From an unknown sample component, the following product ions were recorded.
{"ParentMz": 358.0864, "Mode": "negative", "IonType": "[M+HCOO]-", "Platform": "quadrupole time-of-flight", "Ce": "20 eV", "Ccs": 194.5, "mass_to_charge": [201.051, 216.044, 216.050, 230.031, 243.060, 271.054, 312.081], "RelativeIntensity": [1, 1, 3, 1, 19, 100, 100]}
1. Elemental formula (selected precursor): C17H16N3O4S-
2. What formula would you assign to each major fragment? 312.081 C16H14N3O2S-; 271.054 C14H11N2O2S-; 243.060 C13H11N2OS-
3. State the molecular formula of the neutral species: C16H15N3O2S
4. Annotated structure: Cc1nc(-c2ccc(C(=O)N3CC(O)(CC#N)C3)cc2)cs1
5. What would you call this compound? 2-{3-hydroxy-1-[4-(2-methyl-1,3-thiazol-4-yl)benzoyl]azetidin-3-yl}acetonitrile
